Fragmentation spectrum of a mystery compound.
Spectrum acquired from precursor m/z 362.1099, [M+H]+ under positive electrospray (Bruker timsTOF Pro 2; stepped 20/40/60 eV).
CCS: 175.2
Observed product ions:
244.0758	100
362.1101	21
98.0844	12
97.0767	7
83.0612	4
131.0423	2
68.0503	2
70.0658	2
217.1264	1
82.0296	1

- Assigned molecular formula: C13H17F2N5O3S
- What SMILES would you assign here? O=S(=O)(Cc1ccon1)N1CCN(Cc2nccn2C(F)F)CC1
- What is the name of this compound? 1-{[1-(difluoromethyl)-1H-imidazol-2-yl]methyl}-4-[(1,2-oxazol-3-yl)methanesulfonyl]piperazine
